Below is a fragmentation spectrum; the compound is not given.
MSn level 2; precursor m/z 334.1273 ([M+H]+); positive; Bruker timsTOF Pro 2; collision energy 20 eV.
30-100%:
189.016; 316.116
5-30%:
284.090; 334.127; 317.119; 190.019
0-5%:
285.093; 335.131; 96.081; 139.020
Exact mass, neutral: 333.1188
Proposed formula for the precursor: C15H19F3NO4+
Main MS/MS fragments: 316.116 C15H17F3NO3+; 284.090 C14H13F3NO2+; 189.016 C8H4F3O2+
Looking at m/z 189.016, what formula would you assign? C8H4F3O2+
So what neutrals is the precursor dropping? H2O (water) to 316.116
Which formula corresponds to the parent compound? C15H18F3NO4
Sum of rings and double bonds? 6
List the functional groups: amide; alcohol; methoxy; benzene ring; piperidine; aryl fluoride
Which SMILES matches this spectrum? COCC1(O)CCN(C(=O)c2ccc(OC(F)F)cc2F)CC1
